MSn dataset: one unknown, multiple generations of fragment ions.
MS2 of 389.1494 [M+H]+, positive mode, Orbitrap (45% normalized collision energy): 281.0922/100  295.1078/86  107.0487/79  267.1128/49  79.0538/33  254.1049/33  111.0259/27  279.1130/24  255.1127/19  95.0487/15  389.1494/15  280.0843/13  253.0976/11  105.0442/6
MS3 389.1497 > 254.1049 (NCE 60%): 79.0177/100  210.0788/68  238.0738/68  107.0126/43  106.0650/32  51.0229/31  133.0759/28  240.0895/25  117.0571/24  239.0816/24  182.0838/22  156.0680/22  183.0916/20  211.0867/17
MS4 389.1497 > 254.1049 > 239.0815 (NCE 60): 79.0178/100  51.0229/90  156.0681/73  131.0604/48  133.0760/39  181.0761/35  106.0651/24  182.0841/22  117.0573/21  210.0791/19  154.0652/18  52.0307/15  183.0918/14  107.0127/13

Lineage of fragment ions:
C23H21N2O4+ -(C8H7O2)-> C15H14N2O2+ -(CH3)-> C14H11N2O2+
FORMULA	C23H20N2O4
SMILES	COc1ccc2oc(-c3cccc(NC(=O)COc4ccccc4)c3C)nc2c1
